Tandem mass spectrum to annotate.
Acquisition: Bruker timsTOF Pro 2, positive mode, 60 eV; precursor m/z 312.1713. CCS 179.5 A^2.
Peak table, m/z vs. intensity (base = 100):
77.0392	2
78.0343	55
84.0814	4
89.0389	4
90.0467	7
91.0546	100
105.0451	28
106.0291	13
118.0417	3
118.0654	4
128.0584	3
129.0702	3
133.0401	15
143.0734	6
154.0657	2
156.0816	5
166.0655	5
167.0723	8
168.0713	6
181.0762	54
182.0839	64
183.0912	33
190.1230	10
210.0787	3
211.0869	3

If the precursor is [M+H]+, then M = 312.1713 - 1.0073 = 311.1640 Da.
The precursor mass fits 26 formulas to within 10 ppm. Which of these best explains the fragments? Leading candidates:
C18H21N3O2 +2.1 ppm, 89%
C13H22ClN7 +4.8 ppm, 59%
C11H18FN9O +7.0 ppm, 88%
C15H25N3O2S -8.8 ppm, 62%
C13H19F2N7 -9.6 ppm, 64%
The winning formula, C18H21N3O2, shows a +2.1 ppm deviation and RDBE 10.
Top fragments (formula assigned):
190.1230 C12H16NO+, loss of C6H6N2O
183.0912 C12H11N2+, loss of C6H11NO2
182.0839 C12H10N2+, loss of C6H12NO2
181.0762 C12H9N2+, loss of C6H13NO2
133.0401 C7H5N2O+, loss of C11H17NO
106.0291 C6H4NO+, loss of C12H18N2O
105.0451 C6H5N2+, loss of C12H17NO2
91.0546 C7H7+, loss of C11H15N3O2; benzyl/tropylium
78.0343 C5H4N+, loss of C13H18N2O2
Here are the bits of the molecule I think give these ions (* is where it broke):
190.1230 *C(c1ccccc1)N1CCC(O)CC1
133.0401 *C(*)C(=O)Nc1cccnc1
91.0546 *C(*)c1ccccc1
78.0343 *c1cccnc1
Confirmed: O=C(Nc1cccnc1)C(c1ccccc1)N1CCC(O)CC1 (C18H21N3O2).
